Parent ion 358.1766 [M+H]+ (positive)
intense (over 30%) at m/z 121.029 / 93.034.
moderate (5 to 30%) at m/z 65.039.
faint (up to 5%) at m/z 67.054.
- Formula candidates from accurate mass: C19H23N3O4 (+1.3 ppm), C17H25F2N3OS (+1.9 ppm), C11H24FN5O7 (+9.4 ppm); 55 CHNOPSFCl formulas within 10 ppm
- Candidate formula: C19H23N3O4
- Major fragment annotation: 121.029 C7H5O2+, 93.034 C6H5O+, 65.039 C5H5+
- What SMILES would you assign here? O=C(NC1CC(O)C1n1cccn1)c1ccc(OC2CCOCC2)cc1
- Instrument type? Bruker timsTOF Pro 2
- Collision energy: 60 eV
- CCS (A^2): 194.3
